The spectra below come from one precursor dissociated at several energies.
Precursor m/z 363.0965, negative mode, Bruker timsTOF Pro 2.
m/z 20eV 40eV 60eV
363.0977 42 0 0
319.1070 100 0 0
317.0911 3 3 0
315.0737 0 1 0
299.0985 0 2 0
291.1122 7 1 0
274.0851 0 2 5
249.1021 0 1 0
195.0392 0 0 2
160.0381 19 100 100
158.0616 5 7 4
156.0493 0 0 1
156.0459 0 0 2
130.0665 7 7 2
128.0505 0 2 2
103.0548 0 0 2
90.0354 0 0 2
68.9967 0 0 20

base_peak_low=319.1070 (C17H14F3N2O-); base_peak_high=160.0381 (C7H5F3N-)
1. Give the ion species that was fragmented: [M-H]-
2. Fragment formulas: 319.1070 C17H14F3N2O-; 160.0381 C7H5F3N-; 68.9967 CF3-
3. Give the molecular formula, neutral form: C18H15F3N2O3
4. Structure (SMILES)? Cc1nc(C(F)(F)F)ccc1C(=O)N1Cc2ccccc2CC1C(=O)O
